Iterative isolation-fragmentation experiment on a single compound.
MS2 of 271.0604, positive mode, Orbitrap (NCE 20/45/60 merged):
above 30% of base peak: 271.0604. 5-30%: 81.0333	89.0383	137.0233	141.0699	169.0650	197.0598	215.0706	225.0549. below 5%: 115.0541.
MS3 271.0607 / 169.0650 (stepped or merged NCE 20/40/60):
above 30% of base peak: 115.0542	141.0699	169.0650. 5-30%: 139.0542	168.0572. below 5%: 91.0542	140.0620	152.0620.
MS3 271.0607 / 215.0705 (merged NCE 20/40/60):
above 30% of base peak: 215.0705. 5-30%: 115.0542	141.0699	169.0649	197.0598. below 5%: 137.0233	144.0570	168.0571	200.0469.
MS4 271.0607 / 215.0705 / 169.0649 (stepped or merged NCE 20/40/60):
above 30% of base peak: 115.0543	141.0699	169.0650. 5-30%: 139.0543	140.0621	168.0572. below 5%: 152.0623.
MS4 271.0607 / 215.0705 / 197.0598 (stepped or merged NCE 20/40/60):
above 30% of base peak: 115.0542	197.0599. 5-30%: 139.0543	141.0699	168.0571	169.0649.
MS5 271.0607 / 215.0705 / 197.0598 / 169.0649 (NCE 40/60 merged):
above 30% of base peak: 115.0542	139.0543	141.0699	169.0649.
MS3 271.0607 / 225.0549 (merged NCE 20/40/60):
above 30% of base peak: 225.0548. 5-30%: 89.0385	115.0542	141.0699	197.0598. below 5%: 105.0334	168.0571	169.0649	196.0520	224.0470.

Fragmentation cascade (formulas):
C15H11O5+, minus C2O2 gives C13H11O3+, minus CH2O2 gives C12H9O+
C15H11O5+, minus C2O2 gives C13H11O3+, minus H2O gives C13H9O2+, minus CO gives C12H9O+
C15H11O5+, minus CH2O2 gives C14H9O3+
adduct	[M+H]+
formula	C15H10O5
class	Phenylpropanoids and polyketides > Flavonoids > Flavones
name	7,3',4'-Trihydroxyflavone
smiles	O=c1cc(-c2ccc(O)c(O)c2)oc2cc(O)ccc12
